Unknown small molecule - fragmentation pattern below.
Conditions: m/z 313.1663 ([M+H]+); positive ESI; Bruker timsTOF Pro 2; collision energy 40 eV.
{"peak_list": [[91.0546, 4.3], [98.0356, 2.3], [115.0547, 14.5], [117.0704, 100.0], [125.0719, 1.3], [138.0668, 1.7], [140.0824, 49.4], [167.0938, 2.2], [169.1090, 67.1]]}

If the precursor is [M+H]+, then M = 313.1663 - 1.0073 = 312.1590 Da.
Accurate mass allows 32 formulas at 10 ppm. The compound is C17H20N4O2 (+1.3 ppm, 10 rings plus double bonds).
Which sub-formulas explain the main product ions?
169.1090 C7H13N4O+, loss of C10H8O
140.0824 C6H10N3O+, loss of C11H11NO
117.0704 C9H9+, loss of C8H12N4O2
115.0547 C9H7+, loss of C8H14N4O2
91.0546 C7H7+, loss of C10H14N4O2; benzyl/tropylium
Give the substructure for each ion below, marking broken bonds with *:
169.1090 *N1CCCC(c2nc(=O)[nH][nH]2)C1
117.0704 *C1Cc2ccccc2C1
115.0547 *C1Cc2ccccc2C1
Answer: 5-[1-(2,3-dihydro-1H-indene-2-carbonyl)piperidin-3-yl]-2,3-dihydro-1H-1,2,4-triazol-3-one; C17H20N4O2; O=C(C1Cc2ccccc2C1)N1CCCC(c2nc(=O)[nH][nH]2)C1
Any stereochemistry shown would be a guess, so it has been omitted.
